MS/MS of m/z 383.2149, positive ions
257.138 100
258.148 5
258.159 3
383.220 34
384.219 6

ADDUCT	[M+Na]+
NEUTRAL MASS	360.2274
FORMULA	C18H28N6O2
FRAGMENTS	257.138 C12H18N4NaO+
RDBE	8
SMILES	Cc1nn(C)c(C)c1C1C(NCc2noc(C(C)(C)C)n2)CC(=O)N1C
INSTRUMENT	Bruker timsTOF Pro 2
COLLISION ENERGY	20 eV
CCS	203.3
